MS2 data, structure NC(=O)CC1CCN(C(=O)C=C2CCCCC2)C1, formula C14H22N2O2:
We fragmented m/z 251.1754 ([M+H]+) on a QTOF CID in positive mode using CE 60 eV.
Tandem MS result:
mz,intensity
95.0861,100
112.0763,94
77.0394,93
79.0550,57
93.0709,45
81.0339,38
68.0503,37
91.0548,34
67.0549,18
123.0808,14
81.0703,12
105.0704,9
103.0547,8
80.0629,8
94.0662,8
129.1023,7
